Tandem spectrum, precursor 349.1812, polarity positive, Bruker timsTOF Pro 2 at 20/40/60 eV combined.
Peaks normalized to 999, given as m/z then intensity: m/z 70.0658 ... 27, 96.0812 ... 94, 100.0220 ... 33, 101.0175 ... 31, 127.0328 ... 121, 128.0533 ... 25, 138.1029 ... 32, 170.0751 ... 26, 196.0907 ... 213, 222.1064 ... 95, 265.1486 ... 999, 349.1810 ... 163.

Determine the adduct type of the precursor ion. [M+H]+. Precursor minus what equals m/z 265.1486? C3H4N2O. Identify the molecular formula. C16H24N6OS. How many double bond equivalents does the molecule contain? 8. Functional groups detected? tertiary amine; aniline nitrogen; piperazine. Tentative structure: Cc1noc(C(C)N2CCN(c3nc(C4CCCC4)ns3)CC2)n1.
